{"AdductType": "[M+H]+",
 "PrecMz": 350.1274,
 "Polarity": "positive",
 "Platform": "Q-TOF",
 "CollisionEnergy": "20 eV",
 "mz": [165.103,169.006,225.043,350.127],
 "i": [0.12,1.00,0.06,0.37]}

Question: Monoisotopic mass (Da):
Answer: 349.1193
Question: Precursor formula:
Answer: C17H21ClN3O3+
Question: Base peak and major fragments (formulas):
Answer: 169.006 C8H6ClO2+
Question: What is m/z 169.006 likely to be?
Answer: C8H6ClO2+
Question: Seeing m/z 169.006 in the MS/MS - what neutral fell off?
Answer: C9H15N3O
Question: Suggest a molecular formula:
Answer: C17H20ClN3O3
Question: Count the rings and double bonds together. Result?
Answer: 9
Question: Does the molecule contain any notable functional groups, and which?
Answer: amide; methoxy; benzene ring; aryl chloride
Question: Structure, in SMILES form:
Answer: COc1cccc(Cl)c1C(=O)NC1CCC(Cc2nnc(C)o2)C1
